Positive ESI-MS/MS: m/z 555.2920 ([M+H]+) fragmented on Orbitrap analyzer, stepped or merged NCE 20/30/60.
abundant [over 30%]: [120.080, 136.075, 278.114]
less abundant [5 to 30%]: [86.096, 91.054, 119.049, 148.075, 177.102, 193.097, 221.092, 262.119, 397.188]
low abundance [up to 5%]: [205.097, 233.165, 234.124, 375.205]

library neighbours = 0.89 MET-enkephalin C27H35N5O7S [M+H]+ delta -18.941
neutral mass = 554.2853
candidate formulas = C28H38N6O6 (-1.0 ppm), C19H45F2N6O6PS (+3.7 ppm), C27H45ClF2O7 (+4.6 ppm); 158 CHNOPSFCl formulas within 5 ppm
formula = C28H38N6O6
fragments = 278.114 C13H16N3O4+; 221.092 C11H13N2O3+; 136.075 C8H10NO+; 120.080 C8H10N+; 86.096 C5H12N+
groups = amide, phenol, primary amine, benzene ring
name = Leu-Enkephalin amide
smiles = c1cc(O)ccc1CC(N)C(=O)NCC(=O)NCC(=O)NC(Cc1ccccc1)C(=O)NC(CC(C)C)C(N)=O
